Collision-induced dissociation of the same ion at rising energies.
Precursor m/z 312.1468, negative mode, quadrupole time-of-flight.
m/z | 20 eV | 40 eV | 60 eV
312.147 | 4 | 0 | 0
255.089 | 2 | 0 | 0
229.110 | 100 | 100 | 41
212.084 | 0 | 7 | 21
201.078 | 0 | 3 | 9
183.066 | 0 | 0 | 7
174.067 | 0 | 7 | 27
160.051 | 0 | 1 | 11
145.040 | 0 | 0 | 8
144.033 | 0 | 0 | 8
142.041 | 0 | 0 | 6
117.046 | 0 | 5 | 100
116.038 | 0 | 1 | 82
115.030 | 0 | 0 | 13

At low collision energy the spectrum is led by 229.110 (C12H13N4O-); at high energy, 117.046 (C7H5N2-) takes over.
In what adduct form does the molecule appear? [M-H]-. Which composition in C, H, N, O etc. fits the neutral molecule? C16H19N5O2. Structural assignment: O=C(NC1CC1)NC1CCN(C(=O)c2cccc3[nH]cnc23)C1.
